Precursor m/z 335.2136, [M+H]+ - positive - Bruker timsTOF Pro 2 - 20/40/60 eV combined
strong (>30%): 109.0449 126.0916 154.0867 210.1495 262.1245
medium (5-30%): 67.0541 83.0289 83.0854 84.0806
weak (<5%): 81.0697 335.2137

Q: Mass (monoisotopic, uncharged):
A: 334.2057
Q: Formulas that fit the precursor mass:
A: C19H27FN2O2 (+2.0 ppm), C9H25F3N8O2 (+3.2 ppm), C16H28F6 (-9.6 ppm), C17H35O2PS (-9.6 ppm); 20 CHNOPSFCl formulas within 10 ppm
Q: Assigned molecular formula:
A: C19H27FN2O2
Q: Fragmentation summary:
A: 262.1245 C15H17FNO2+, 210.1495 C12H20NO2+, 154.0867 C8H12NO2+, 126.0916 C7H12NO+, 109.0449 C7H6F+
Q: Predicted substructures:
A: amide, benzene ring, aryl fluoride
Q: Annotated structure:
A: CC(C)(C)NC(=O)CC1(C(=O)NCc2ccc(F)cc2)CCCC1
